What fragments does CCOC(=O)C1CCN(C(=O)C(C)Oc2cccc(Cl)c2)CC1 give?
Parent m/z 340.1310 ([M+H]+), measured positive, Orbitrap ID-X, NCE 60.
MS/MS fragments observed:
82.065 <999>, 156.102 <532>, 155.026 <404>,
84.081 <268>, 112.076 <257>, 91.054 <225>,
57.057 <174>, 56.050 <143>, 127.031 <140>,
184.133 <118>, 120.057 <108>, 158.117 <84>,
139.006 <72>, 119.049 <69>, 109.065 <64>,
129.010 <57>
